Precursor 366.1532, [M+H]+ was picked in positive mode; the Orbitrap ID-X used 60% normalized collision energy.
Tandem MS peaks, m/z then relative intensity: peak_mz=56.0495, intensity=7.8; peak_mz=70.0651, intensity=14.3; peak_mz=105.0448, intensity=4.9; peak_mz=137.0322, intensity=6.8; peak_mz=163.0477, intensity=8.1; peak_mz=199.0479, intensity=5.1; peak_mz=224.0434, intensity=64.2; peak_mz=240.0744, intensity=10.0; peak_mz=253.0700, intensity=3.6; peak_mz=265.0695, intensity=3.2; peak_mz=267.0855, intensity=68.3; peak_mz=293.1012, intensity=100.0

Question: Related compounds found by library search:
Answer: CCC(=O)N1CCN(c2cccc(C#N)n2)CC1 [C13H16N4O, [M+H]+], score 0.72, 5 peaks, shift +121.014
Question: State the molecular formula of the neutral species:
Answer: C17H18F3N5O
Question: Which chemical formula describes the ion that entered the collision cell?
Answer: C17H19F3N5O+
Question: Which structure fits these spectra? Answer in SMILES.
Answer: FC(F)(F)c1cc(N2CCN(C3COC3)CC2)nc(-c2cccnc2)n1
